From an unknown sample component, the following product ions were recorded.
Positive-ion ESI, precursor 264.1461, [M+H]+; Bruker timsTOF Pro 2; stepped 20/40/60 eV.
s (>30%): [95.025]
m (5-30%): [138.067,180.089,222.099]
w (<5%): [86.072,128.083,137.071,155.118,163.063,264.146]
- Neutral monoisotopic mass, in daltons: 263.1382
- Best-matching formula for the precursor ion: C12H18N5O2+
- Top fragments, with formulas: 222.099 C9H12N5O2+; 180.089 C7H10N5O+; 138.067 C6H8N3O+; 128.083 C5H10N3O+; 95.025 C4H3N2O+
- The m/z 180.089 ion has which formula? C7H10N5O+
- Neutral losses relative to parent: C3H6 (propene) to 222.099
- Top-ranked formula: C12H17N5O2
- Compute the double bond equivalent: 7
- Substructure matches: amide; pyrazole
- Structure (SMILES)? Cc1nc(CN(C)C(=O)c2ccnn2C(C)C)no1
